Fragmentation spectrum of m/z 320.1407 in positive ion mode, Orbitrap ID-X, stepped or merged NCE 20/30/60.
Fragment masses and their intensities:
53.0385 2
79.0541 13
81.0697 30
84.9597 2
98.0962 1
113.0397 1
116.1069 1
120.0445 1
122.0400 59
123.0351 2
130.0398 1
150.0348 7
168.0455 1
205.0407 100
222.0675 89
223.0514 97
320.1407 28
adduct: [M+H]+
formula: C16H18FN3O3
groups: amide; alcohol; benzene ring; pyrazole; aryl fluoride
smiles: O=C(NC1CCC(O)CC1)c1nn(-c2ccccc2F)cc1O
